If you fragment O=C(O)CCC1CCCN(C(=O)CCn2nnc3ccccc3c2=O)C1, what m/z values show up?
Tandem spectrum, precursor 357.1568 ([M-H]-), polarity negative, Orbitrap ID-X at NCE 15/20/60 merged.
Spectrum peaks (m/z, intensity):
41.9981 ... 0.07
90.0344 ... 0.26
118.0293 ... 0.22
146.0354 ... 1.00
210.1128 ... 0.05
357.1564 ... 0.11
